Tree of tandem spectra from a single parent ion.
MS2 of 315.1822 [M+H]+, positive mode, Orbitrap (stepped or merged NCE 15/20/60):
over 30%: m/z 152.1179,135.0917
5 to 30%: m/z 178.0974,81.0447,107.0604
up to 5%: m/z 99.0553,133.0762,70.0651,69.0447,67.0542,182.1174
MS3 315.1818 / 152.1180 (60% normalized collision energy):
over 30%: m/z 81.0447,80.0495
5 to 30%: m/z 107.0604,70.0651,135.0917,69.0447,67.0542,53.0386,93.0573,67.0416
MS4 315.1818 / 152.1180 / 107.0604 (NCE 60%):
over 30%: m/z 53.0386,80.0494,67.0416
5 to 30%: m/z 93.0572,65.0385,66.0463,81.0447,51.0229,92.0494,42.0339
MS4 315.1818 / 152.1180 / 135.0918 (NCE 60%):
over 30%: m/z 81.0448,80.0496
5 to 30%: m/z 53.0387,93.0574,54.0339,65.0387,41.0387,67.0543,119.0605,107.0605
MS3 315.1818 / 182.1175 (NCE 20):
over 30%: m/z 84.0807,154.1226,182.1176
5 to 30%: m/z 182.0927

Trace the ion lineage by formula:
C17H23N4O2+, minus C9H9NO2 gives C8H14N3+, minus C2H7N gives C6H7N2+
C17H23N4O2+, minus C9H9NO2 gives C8H14N3+, minus H3N gives C8H11N2+
1. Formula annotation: C17H22N4O2
2. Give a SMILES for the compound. COCc1cccc(NC(=O)N2CCCCC2c2ccn[nH]2)c1
3. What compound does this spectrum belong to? N-[3-(methoxymethyl)phenyl]-2-(1H-pyrazol-3-yl)piperidine-1-carboxamide
